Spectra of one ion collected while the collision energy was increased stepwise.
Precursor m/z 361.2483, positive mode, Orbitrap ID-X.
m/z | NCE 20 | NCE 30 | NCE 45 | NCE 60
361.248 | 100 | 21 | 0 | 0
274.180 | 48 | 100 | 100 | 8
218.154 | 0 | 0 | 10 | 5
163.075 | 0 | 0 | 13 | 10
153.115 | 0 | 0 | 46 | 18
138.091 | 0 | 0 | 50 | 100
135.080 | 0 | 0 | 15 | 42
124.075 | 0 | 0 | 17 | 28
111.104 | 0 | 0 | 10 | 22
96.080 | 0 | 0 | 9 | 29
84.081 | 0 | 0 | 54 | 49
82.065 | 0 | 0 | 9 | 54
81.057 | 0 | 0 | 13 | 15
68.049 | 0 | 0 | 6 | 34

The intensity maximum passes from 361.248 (C21H33N2O3+) at low energy to 138.091 (C8H12NO+) at high energy.
- So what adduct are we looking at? [M+H]+
- Peak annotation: 274.180 C17H24NO2+; 218.154 C14H20NO+; 163.075 C10H11O2+; 153.115 C9H15NO+; 138.091 C8H12NO+; 135.080 C9H11O+; 124.075 C7H10NO+; 111.104 C7H13N+
- Formula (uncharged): C21H32N2O3
- SMILES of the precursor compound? C(Oc1cc(C)cc(C)c1)C(=O)N1CCCCC1CCN1CCOCC1
